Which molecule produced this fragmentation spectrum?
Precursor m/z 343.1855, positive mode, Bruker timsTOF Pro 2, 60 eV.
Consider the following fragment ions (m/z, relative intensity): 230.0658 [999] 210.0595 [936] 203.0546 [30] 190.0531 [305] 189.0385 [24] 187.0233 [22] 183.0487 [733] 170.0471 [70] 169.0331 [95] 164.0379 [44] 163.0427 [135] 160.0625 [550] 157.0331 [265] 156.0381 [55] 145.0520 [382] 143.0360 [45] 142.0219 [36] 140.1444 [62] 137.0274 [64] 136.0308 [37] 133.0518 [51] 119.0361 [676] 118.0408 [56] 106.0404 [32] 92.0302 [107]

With [M+H]+ as the ion type, we get M = 343.1855 - 1.0073 = 342.1782.
Of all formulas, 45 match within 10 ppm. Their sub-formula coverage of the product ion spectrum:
C10H27FN8S2 -0.6 ppm, 54%
C15H21F3N6 +0.7 ppm, 89%
C17H27FN2O2S +1.5 ppm, 55%
C17H22N6O2 -6.4 ppm, 37%
Taking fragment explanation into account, C15H21F3N6 ranks highest (+0.7 ppm; RDBE 7).
Breaking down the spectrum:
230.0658 C8H7F3N5+, loss of C7H15N
210.0595 C8H6F2N5+, loss of C7H16FN
190.0531 C8H5FN5+, loss of C7H17F2N
183.0487 C7H5F2N4+, loss of C8H17FN2
160.0625 C7H6N5+, loss of C8H16F3N
145.0520 C7H5N4+, loss of C8H17F3N2
119.0361 C5H3N4+, loss of C10H19F3N2
Parts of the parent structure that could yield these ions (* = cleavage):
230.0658 *CCNc1nc(C(F)(F)F)nc2[nH]cnc12
160.0625 *CCNc1nc(*)nc2[nH]cnc12
119.0361 *c1nc(*)c2nc[nH]c2n1
Record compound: N-[2-(2-ethylpiperidin-1-yl)ethyl]-2-(trifluoromethyl)-9H-purin-6-amine [C15H21F3N6] CCC1CCCCN1CCNc1nc(C(F)(F)F)nc2[nH]cnc12
